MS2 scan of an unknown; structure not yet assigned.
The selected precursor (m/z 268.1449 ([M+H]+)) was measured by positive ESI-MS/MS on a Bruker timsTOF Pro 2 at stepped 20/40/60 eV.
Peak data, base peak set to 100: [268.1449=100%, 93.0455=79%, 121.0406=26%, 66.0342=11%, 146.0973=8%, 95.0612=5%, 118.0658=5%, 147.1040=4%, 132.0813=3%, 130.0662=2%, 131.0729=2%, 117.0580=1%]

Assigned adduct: [M+H]+. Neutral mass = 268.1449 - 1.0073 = 267.1376 Da.
Within 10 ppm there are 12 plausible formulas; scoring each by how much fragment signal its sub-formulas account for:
C16H17N3O +1.7 ppm, 100%
C13H18FN3O2 -2.6 ppm, 100%
C9H14FN9 +7.5 ppm, 82%
Rather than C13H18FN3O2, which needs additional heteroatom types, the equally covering C16H17N3O is selected (+1.7 ppm, RDBE 10).
Main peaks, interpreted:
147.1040 C10H13N+, loss of C6H5N2O
146.0973 C10H12N+, loss of C6H6N2O
121.0406 C6H5N2O+, loss of C10H13N
118.0658 C8H8N+, loss of C8H10N2O
95.0612 C5H7N2+, loss of C11H11NO
93.0455 C5H5N2+, loss of C11H13NO
66.0342 C4H4N+, loss of C12H14N2O
Possible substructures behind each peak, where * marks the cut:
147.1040 *N1CCCCc2ccccc21
146.0973 *N1CCCCc2ccccc21
121.0406 *C(=O)c1cnc(C)cn1
95.0612 *c1cnc(C)cn1
Confirmed: Cc1cnc(C(=O)N2CCCCc3ccccc32)cn1 (C16H17N3O).
